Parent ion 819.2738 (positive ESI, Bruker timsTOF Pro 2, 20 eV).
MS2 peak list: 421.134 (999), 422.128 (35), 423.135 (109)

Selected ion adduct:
[2M+Na]+
Anyone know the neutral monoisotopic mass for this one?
398.1413
What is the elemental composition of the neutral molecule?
C20H22N4O3S
Formula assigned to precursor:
C40H44N8NaO6S2+
